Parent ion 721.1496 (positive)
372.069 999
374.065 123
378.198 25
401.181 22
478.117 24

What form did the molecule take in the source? [2M+Na]+
Monoisotopic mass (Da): 349.0806
Identify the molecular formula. C17H19NO3S2
Compound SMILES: CC1CCCN(C(=O)c2csc(S(C)(=O)=O)c2)c2ccccc21
Instrument: Bruker timsTOF Pro 2
Collision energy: 40 eV
CCS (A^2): 254.1
